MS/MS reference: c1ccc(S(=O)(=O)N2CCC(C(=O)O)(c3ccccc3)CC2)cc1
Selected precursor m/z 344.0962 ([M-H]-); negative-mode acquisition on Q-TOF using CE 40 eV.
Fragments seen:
# m/z	rel_int
63.9599	31
77.0405	12
126.9751	2
141.0018	100
161.0469	9
195.0318	3
224.0739	6
300.1051	8
CCS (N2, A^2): 187.7
